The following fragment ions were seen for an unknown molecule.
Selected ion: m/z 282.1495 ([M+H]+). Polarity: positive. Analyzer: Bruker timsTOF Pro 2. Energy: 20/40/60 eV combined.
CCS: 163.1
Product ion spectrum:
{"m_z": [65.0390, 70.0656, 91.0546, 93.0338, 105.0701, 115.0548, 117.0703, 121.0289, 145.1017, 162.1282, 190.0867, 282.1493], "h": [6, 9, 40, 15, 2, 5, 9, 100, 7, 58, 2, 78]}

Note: [M+H]+ assumed; M = 282.1495 - 1.0073 = 281.1422 Da.
17 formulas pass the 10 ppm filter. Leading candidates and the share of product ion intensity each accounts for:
C15H20FNO3 -1.8 ppm, 100%
C18H19NO2 +2.3 ppm, 100%
C11H16FN7O +7.8 ppm, 60%
C15H23NO2S -9.7 ppm, 100%
Tied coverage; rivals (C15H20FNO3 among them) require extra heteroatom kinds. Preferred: C18H19NO2, +2.3 ppm, RDBE 10.
Key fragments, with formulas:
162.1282 C11H16N+, loss of C7H4O2
145.1017 C11H13+, loss of C7H7NO2
121.0289 C7H5O2+, loss of C11H15N
117.0703 C9H9+, loss of C9H11NO2
93.0338 C6H5O+, loss of C12H15NO
91.0546 C7H7+, loss of C11H13NO2; benzyl/tropylium
70.0656 C4H8N+, loss of C14H12O2; pyrrolinium (proline/pyrrolidine immonium)
Here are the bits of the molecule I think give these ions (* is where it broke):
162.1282 *N1CCCC1Cc1ccccc1
145.1017 *CCCC(*)Cc1ccccc1
121.0289 *C(=O)c1ccccc1O
117.0703 *CC(*)Cc1ccccc1
We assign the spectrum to 2-(2-benzylpyrrolidine-1-carbonyl)phenol, formula C18H19NO2, SMILES O=C(c1ccccc1O)N1CCCC1Cc1ccccc1.
